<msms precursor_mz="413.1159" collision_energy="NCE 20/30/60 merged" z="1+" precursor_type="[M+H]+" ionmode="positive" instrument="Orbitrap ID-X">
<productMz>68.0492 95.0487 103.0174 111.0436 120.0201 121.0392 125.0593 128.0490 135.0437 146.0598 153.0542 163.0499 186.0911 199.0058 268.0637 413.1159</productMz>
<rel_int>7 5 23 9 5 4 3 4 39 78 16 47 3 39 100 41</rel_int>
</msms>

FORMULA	C21H20N2O5S
SMILES	COC(=O)c1ccc(S(=O)(=O)N2CCC(Oc3ccc4ccccc4n3)C2)cc1
